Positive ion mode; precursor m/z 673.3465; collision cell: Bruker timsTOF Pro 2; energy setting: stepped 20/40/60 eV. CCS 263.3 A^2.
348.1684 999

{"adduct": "[2M+Na]+", "neutral_mass": "325.1790", "formula": "C19H23N3O2"}
